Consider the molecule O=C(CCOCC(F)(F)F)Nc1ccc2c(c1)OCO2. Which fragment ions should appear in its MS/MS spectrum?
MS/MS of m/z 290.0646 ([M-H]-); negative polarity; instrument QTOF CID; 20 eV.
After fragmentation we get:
68.996 / 25 "CF3-", 79.000 / 42 "C2HF2O-", 99.006 / 100 "C2H2F3O-", 134.025 / 4 "C7H4NO2-", 136.038 / 3, 136.042 / 2, 144.044 / 2 "C9H6NO-", 160.041 / 5, 162.056 / 4 "C9H8NO2-", 190.051 / 24 "C10H8NO3-", 270.058 / 26 "C12H10F2NO4-", 290.065 / 64 "C12H11F3NO4-"
Ion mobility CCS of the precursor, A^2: 162.0
